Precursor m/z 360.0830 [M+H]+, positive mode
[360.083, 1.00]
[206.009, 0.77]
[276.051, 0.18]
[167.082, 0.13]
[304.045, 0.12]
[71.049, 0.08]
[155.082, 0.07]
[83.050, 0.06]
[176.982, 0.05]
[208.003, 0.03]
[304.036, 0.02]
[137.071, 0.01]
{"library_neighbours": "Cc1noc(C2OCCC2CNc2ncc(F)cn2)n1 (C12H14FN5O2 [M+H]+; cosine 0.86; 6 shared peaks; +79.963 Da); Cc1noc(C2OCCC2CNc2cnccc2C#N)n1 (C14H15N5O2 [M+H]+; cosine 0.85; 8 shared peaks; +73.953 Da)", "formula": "C14H15F2N3O4S", "smiles": "C1COC(c2nc(C)no2)C1CNS(=O)(=O)c1ccc(F)cc1F", "instrument": "Bruker timsTOF Pro 2", "collision_energy": "20 eV", "ccs": "169.3"}
